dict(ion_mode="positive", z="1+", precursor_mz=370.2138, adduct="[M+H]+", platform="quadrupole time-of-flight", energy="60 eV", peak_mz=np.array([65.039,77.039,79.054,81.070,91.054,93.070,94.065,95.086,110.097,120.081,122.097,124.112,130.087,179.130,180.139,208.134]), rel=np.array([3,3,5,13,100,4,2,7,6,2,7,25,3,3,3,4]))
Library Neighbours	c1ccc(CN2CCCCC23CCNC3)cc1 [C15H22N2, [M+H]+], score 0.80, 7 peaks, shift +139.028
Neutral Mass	369.2052
Formula	C21H27N3O3
Fragments	124.112 C8H14N+; 91.054 C7H7+; 81.070 C6H9+
Diagnostic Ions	91.054 = benzyl/tropylium
Groups	alcohol, tertiary amine, benzene ring, pyrrolidine
Smiles	OCC1(CN2CC3CCCC3(c3nc(Cc4ccccc4)no3)C2)COC1
